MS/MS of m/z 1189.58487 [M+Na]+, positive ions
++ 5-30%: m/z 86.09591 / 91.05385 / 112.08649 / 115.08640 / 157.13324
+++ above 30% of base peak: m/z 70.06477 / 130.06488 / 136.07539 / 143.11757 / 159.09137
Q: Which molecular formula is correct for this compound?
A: C56H78N16O12
Q: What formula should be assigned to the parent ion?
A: C56H78N16NaO12+
Q: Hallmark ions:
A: 159.09137 = tryptophan immonium, 136.07539 = tyrosine immonium, 130.06488 = indolylmethyl (quinolinium), 91.05385 = benzyl/tropylium
Q: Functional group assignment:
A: amide; lactam; phenol; alcohol; guanidine; benzene ring; indole
Q: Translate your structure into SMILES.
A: CCNC(=O)C1CCCN1C(=O)C(CCCN=C(N)N)NC(=O)C(CC(C)C)NC(=O)C(C)NC(=O)C(Cc1ccc(O)cc1)NC(=O)C(CO)NC(=O)C(Cc1c[nH]c2ccccc12)NC(=O)C(Cc1cnc[nH]1)NC(=O)C1CCC(=O)N1
Q: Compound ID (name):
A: Alarelin
Q: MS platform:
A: Orbitrap ID-X
Q: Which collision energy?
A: merged NCE 20/45/60
